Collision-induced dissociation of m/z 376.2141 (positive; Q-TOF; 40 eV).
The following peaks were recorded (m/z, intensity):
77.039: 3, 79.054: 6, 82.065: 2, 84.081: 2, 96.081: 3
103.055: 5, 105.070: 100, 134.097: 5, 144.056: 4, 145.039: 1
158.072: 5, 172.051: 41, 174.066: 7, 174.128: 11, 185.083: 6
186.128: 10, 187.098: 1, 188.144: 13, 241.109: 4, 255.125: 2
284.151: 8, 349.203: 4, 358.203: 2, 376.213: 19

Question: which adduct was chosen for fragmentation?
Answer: [M+H]+
Question: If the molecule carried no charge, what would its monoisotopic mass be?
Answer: 375.2059
Question: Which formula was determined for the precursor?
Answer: C22H26N5O+
Question: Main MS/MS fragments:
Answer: 284.151 C15H18N5O+, 188.144 C13H18N+, 186.128 C13H16N+, 185.083 C10H9N4+, 174.128 C12H16N+, 174.066 C9H8N3O+, 172.051 C9H6N3O+, 105.070 C8H9+
Question: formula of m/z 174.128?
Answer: C12H16N+
Question: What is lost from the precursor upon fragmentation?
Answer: C7H8 (toluene) to 284.151
Question: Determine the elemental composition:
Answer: C22H25N5O
Question: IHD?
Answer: 13
Question: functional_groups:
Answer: amide, tertiary amine, benzene ring, pyrrolidine
Question: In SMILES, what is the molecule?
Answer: O=C(NCC1CCN(CCc2ccccc2)C1)c1cccc(-n2cncn2)c1
Question: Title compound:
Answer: N-{[1-(2-phenylethyl)pyrrolidin-3-yl]methyl}-3-(1H-1,2,4-triazol-1-yl)benzamide
